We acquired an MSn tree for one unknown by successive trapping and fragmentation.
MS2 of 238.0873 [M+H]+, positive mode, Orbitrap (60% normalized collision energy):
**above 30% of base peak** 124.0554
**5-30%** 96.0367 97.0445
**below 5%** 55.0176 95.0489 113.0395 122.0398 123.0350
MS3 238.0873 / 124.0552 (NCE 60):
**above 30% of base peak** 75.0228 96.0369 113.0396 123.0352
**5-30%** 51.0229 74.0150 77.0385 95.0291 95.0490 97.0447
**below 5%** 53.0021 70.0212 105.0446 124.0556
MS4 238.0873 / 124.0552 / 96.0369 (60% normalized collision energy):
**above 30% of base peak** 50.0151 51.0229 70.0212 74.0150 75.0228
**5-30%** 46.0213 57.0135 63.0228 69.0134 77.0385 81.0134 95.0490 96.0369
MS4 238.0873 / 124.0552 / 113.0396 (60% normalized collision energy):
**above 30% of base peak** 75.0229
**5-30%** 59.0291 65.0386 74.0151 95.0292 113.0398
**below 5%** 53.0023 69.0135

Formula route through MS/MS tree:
C12H13FNO3+, minus C5H6O3 gives C7H7FN+, minus CH2N gives C6H5F+
1. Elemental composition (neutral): C12H12FNO3
2. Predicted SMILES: C1CC(C(=O)O)CN(c2cccc(F)c2)C1=O
